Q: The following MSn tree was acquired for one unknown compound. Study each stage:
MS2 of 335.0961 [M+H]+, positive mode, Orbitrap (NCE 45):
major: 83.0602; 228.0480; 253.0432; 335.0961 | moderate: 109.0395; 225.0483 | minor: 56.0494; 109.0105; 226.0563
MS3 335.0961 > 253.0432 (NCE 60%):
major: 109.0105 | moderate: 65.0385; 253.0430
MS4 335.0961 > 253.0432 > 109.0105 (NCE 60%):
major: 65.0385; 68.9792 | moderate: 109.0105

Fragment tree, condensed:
C18H15N4OS+ -(C4H6N2)-> C14H9N2OS+
{"formula": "C18H14N4OS", "smiles": "Cn1nccc1C(=O)Nc1ccc(-c2nc3ccccc3s2)cc1"}
